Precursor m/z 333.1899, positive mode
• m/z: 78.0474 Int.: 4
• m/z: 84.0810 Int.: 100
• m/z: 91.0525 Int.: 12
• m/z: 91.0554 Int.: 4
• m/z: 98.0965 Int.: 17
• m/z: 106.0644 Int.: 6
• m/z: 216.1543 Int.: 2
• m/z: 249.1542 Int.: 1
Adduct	[M+Na]+
Neutral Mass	310.2005
Formula	C15H26N4O3
Fragments	106.0644 C7H8N+; 98.0965 C6H12N+; 84.0810 C5H10N+; 78.0474 C6H6+
Smiles	O=C(NCC)NC(=O)CN1CCCCC1C(=O)N1CCCC1
Instrument	Bruker timsTOF Pro 2
Collision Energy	60 eV
Ccs	183.2
